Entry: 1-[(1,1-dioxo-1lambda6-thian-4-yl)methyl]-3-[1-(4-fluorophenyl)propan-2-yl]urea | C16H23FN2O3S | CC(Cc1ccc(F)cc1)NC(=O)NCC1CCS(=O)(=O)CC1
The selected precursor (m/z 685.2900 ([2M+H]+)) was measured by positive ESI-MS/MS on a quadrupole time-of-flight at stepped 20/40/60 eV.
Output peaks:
strong (>30%): 164.072 164.076 [C6H14NO2S+] 343.149 [C16H24FN2O3S+]
medium (5-30%): 154.102 [C9H13FN+]
weak (<5%): 81.070 [C6H9+]
CCS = 247.2
